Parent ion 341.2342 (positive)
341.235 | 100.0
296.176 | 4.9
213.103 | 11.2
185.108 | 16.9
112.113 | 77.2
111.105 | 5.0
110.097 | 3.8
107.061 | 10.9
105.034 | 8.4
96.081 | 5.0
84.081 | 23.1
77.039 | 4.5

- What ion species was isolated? [M+H]+
- what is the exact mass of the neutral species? 340.2263
- Molecular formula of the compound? C20H28N4O
- Write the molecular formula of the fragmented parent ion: C20H29N4O+
- Which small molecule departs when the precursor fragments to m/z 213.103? C7H16N2
- Any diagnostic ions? 105.034 = benzoyl; 84.081 = tetrahydropyridinium (piperidine type); 77.039 = phenyl
- How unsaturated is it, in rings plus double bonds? 9
- Predicted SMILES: CCN1CCCC(NC(=O)c2ccc(Cn3nc(C)cc3C)cc2)C1
- Which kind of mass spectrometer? Bruker timsTOF Pro 2
- Which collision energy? stepped 20/40/60 eV
- CCS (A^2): 196.4
